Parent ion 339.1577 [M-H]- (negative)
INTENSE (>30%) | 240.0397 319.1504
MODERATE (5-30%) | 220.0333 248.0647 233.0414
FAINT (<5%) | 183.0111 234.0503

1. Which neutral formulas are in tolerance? C19H23F3O2 (-0.1 ppm), C17H20N6O2 (+0.6 ppm), C14H24ClF3N4 (+2.4 ppm), C15H25N4O3P (-4.3 ppm); 25 CHNOPSFCl formulas within 5 ppm
2. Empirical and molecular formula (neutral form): C19H23F3O2
3. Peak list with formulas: 319.1504 C19H21F2O2-; 234.0503 C13H8F2O2-
4. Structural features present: phenol, benzene ring, trifluoromethyl, long alkyl chain
5. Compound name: (E/Z)-E64FC26
6. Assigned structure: CCCCCCCCC=C1C=C(C(F)(F)F)c2cc(O)c(O)cc21
7. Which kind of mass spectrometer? Orbitrap ID-X
8. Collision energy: NCE 45%
